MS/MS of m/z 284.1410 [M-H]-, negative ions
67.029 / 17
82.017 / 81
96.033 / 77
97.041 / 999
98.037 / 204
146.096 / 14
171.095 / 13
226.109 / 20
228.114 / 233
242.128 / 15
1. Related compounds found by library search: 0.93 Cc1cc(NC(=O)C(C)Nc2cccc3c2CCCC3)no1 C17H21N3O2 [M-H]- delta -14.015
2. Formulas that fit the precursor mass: C16H19N3O2 (+1.9 ppm), C14H24NO3P (-3.9 ppm), C8H24ClN7S (-6.9 ppm), C9H16FN9O (+7.3 ppm), C13H23N3O2S (-9.9 ppm); 21 CHNOPSFCl formulas within 10 ppm
3. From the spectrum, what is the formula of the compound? C16H19N3O2
4. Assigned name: N-(5-methyl-1,2-oxazol-3-yl)-2-[(5,6,7,8-tetrahydronaphthalen-1-yl)amino]acetamide
5. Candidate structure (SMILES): Cc1cc(NC(=O)CNc2cccc3c2CCCC3)no1
6. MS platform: Bruker timsTOF Pro 2
7. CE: 40 eV
8. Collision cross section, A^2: 172.1
